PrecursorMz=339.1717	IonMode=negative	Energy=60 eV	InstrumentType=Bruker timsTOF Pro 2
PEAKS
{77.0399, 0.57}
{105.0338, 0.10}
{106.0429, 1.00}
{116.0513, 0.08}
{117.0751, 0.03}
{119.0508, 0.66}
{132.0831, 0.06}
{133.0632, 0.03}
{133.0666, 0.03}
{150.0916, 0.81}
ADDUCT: [M-H]-
FORMULA: C20H24N2O3
SMILES: O=C(NCCCc1ccc(O)cc1)NC1CCOC1c1ccccc1
